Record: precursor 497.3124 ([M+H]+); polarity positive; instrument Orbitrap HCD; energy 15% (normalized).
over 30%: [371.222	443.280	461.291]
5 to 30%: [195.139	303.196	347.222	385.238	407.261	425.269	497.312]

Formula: C27H44O8
Smiles: CC(O)(CO)CCC(O)C(C)(O)C1CCC2(O)C3=CC(=O)C4CC(O)C(O)CC4(C)C3CCC12C
Reported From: Vitex glabrata, Chenopodium quinoa and others
